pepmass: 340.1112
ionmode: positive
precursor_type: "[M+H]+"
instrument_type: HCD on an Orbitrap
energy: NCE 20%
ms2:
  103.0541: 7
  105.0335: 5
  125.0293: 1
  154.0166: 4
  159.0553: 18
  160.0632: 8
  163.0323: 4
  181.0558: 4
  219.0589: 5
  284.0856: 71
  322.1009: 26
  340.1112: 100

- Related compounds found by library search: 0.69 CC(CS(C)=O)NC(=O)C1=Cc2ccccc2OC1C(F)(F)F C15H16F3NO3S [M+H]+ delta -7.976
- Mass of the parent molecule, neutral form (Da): 339.1041
- Candidate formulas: C18H17N3O2S (-0.7 ppm), C13H12F3N7O (-4.8 ppm), C11H19F5NO3P (+4.9 ppm); 37 CHNOPSFCl formulas within 5 ppm
- Elemental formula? C18H17N3O2S
- Note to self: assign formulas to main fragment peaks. 322.1009 C18H16N3OS+; 284.0856 C15H14N3OS+; 181.0558 C9H11NOS+; 163.0323 C8H7N2S+; 160.0632 C9H8N2O+; 159.0553 C9H7N2O+; 105.0335 C7H5O+
- From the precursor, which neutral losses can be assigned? H2O (water) to 322.1009
- Which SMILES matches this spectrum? CCC(=O)Nc1ccc(SCc2nnc(-c3ccccc3)o2)cc1
- Which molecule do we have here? N-(4-{[(5-PHENYL-1,3,4-OXADIAZOL-2-YL)METHYL]SULFANYL}PHENYL)PROPANAMIDE
